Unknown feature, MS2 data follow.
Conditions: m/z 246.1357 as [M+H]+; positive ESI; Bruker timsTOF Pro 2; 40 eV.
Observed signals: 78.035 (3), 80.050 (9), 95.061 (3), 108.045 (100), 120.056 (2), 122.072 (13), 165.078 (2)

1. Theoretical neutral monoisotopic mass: 245.1277
2. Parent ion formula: C12H16N5O+
3. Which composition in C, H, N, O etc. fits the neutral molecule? C12H15N5O
4. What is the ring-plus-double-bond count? 8
5. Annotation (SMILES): C1CC(c2ncn[nH]2)N(C(=O)c2cccn2C)C1
6. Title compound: 5-[(2S)-1-(1-methyl-1H-pyrrole-2-carbonyl)pyrrolidin-2-yl]-1H-1,2,4-triazole
